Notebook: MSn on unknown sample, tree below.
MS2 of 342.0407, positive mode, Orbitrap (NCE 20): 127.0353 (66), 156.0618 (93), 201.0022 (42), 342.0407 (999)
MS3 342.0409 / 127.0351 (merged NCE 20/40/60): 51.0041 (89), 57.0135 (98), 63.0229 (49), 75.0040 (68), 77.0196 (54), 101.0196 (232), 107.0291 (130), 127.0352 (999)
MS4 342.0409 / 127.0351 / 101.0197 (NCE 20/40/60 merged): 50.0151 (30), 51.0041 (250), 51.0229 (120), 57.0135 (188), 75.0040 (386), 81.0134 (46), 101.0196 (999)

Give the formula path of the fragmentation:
C14H15BrF2N3+, minus C7H10BrN3 gives C7H5F2+, minus C2H2 gives C5H3F2+
adduct: [M+H]+
formula: C14H14BrF2N3
smiles: Fc1ccc(CN2CC(Cn3cc(Br)cn3)C2)cc1F
